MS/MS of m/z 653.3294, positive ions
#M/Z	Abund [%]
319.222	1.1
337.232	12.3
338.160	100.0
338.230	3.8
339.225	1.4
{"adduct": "[2M+Na]+", "neutral_mass": "315.1695", "formula": "C16H21N5O2", "fragments": "338.160 C16H21N5NaO2+", "instrument": "Bruker timsTOF Pro 2", "collision_energy": "20 eV", "ccs": "266.7"}
